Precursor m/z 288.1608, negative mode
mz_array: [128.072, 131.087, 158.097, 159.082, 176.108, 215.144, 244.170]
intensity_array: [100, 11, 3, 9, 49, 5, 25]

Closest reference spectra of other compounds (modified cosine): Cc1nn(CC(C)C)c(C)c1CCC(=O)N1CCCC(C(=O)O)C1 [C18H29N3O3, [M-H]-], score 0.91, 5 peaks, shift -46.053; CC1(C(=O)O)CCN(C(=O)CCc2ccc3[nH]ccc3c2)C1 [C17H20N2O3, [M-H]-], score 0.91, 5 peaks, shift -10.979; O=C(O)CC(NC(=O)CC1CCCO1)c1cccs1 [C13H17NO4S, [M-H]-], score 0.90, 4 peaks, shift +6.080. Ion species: [M-H]-. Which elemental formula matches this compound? C17H23NO3. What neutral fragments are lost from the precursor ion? CO2 (carbon dioxide) to 244.170. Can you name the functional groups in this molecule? carboxylic acid, amide, benzene ring, piperidine. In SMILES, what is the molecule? Cc1cc(C)cc(CCC(=O)N2CCCC(C(=O)O)C2)c1. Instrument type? Bruker timsTOF Pro 2. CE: 40 eV. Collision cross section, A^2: 184.3.
